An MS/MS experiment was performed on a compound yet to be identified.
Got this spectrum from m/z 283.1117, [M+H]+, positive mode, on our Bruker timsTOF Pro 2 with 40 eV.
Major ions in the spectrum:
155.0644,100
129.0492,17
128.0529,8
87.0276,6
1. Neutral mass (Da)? 282.1038
2. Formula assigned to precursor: C13H19N2O3S+
3. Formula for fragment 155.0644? C7H11N2S+
4. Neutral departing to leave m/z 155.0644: C6H8O3
5. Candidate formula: C13H18N2O3S
6. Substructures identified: ester, amide, thiazole
7. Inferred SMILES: Cc1nc(NC(=O)C(C)OC(=O)C2CCC2)sc1C
